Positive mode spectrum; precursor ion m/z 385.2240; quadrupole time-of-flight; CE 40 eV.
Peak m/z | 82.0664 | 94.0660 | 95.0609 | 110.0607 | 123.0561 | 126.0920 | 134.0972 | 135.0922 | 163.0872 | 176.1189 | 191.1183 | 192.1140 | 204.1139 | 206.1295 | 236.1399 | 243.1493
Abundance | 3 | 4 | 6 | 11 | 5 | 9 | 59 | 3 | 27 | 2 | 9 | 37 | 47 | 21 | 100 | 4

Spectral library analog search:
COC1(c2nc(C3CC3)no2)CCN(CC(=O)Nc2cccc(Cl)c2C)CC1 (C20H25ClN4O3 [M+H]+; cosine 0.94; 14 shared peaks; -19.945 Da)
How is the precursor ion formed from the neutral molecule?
[M+H]+
Neutral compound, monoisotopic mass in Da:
384.2161
Formula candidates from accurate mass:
C21H28N4O3 (+1.5 ppm), C16H29ClN8O (+3.7 ppm), C20H32O7 (+5.0 ppm); 58 CHNOPSFCl formulas within 10 ppm
Molecular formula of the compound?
C21H28N4O3
Main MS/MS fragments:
236.1399 C12H18N3O2+; 204.1139 C11H14N3O+; 192.1140 C10H14N3O+; 163.0872 C9H11N2O+; 134.0972 C9H12N+
Proposed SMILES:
C(=O)(CN1CCC(OC)(c2nc(C3CC3)no2)CC1)Nc1cccc(CC)c1
